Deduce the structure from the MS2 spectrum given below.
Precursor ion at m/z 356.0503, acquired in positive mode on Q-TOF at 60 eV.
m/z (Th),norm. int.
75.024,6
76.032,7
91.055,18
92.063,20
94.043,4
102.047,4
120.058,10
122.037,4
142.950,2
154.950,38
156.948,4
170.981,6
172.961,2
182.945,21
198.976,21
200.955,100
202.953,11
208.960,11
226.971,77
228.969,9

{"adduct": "[M+H]+", "formula": "C15H18BrNO4", "smiles": "O=C(O)C1CCCN(Cc2cc3c(cc2Br)OCCO3)C1", "name": "1-[(7-bromo-2,3-dihydro-1,4-benzodioxin-6-yl)methyl]piperidine-3-carboxylic acid"}
